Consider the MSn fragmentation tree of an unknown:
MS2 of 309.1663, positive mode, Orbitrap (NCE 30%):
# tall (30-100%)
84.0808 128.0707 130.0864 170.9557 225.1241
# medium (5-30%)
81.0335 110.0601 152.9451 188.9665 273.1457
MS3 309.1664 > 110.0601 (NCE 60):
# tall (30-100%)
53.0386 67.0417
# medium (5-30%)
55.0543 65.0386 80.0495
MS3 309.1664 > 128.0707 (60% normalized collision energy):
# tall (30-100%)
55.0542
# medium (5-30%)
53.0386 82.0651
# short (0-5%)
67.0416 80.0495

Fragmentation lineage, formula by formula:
C12H25N2O7+ -(C6H17NO6)-> C6H8NO+
C12H25N2O7+ -(C6H15NO5)-> C6H10NO2+
{"adduct": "[M+H]+", "formula": "C12H24N2O7", "class": "Organic acids and derivatives > Carboxylic acids and derivatives > Amino acids, peptides, and analogues", "np_class": "Carbohydrates > Aminosugars and aminoglycosides", "smiles": "OCC(O)C(O)C(O)C(=O)CNCCCCC(N)C(=O)O", "name": "fructosyl-lysine"}
